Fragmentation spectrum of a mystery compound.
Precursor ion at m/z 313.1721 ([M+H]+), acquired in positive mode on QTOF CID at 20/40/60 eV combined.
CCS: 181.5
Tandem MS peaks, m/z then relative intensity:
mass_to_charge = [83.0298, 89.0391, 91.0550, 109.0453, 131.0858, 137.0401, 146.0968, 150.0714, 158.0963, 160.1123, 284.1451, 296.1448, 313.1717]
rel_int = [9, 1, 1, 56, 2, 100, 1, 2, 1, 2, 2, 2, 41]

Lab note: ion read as [M+H]+, so M = 313.1721 - 1.0073 = 312.1648 Da.
Accurate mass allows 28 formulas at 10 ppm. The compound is C19H21FN2O (+3.3 ppm, 10 rings plus double bonds).
Peak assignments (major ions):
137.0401 C8H6FO+, loss of C11H16N2
109.0453 C7H6F+, loss of C12H16N2O; fluorobenzyl
Product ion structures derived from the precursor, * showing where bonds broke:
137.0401 *C(=O)c1ccc(F)c(C)c1
109.0453 *c1ccc(F)c(C)c1
Taken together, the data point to Cc1cc(C(=O)N2CC(CN)C(c3ccccc3)C2)ccc1F (C19H21FN2O).
FYI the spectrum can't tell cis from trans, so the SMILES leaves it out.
